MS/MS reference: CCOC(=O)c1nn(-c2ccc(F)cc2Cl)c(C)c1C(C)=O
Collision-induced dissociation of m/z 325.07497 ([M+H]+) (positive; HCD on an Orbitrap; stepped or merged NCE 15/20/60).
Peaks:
strong: 279.03285
medium: 43.01784, 170.01668, 174.05869, 209.02753, 325.07481
weak: 182.01662, 297.04384
